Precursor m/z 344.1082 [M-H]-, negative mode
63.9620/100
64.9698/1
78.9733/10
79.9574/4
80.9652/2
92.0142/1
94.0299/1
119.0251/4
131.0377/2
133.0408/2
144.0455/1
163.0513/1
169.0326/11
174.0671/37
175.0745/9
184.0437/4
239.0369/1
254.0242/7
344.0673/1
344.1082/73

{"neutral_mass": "345.1147", "candidate_formulas": "C17H17ClFN5 (-0.5 ppm), C11H25Cl2N5OS (-0.6 ppm), C17H19N3O3S (+2.2 ppm), C14H17F6NO2 (-2.5 ppm), C11H21F2N3O5S (-4.4 ppm); 34 CHNOPSFCl formulas within 5 ppm", "formula": "C17H19N3O3S", "fragments": "174.0671 C9H8N3O-, 169.0326 C8H9O2S-, 63.9620 O2S-", "smiles": "c1cc(-c2ccc(CNS(=O)(=O)Cc3cccc(C)c3)o2)n(C)n1", "instrument": "Orbitrap ID-X, MSn scans merged into one pseudo-MS2", "collision_energy": "NCE 20/30/40/60 merged"}
